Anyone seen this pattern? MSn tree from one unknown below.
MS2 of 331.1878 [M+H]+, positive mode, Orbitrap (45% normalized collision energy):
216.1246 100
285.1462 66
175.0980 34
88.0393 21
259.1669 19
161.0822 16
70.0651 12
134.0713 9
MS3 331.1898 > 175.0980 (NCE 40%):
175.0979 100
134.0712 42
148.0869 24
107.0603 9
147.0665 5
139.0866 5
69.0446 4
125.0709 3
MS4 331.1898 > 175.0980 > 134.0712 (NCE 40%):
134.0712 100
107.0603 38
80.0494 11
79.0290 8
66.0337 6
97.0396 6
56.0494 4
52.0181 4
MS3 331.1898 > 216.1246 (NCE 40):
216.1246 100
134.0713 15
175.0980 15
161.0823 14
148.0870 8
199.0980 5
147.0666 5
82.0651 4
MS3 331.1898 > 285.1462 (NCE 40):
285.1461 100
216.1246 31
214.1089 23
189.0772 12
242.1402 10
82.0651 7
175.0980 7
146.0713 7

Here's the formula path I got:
C16H23N6O2+ -(C7H12N2O2)-> C9H11N4+ -(C2H3N)-> C7H8N3+
C16H23N6O2+ -(C5H9NO2)-> C11H14N5+
C16H23N6O2+ -(C2H6O)-> C14H17N6O+
{"formula": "C16H22N6O2", "smiles": "C(=O)(OCC)N1CCN(c2nccnc2-n2nc(C)cc2C)CC1"}
